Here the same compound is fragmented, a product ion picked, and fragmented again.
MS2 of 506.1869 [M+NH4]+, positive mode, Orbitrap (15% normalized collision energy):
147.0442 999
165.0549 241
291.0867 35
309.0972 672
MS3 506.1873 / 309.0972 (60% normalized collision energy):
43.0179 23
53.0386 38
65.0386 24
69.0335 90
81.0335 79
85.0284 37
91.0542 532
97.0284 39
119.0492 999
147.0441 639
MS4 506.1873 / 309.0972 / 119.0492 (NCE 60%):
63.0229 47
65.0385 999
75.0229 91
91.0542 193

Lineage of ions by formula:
C21H32NO13+, minus C6H15NO6 gives C15H17O7+, minus C7H10O6 gives C8H7O+
FORMULA	C21H28O13
CLASS	Cinnamic acids and derivatives / Hydroxycinnamic acids and derivatives
SMILES	O=C(C=Cc1ccc(O)cc1)OCC1OC(O)C(OC2OC(CO)C(O)C(O)C2O)C(O)C1O
